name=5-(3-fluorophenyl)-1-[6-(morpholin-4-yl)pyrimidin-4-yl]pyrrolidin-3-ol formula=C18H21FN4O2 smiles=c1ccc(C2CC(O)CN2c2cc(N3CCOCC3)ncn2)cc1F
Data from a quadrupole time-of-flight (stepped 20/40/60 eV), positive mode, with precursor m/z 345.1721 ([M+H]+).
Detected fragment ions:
345.173	999
223.119	512
218.116	231
327.163	105
181.109	92
217.109	85
137.081	75
179.085	60
163.097	60
147.062	52
149.083	47
193.109	39
Ion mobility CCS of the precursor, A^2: 183.3
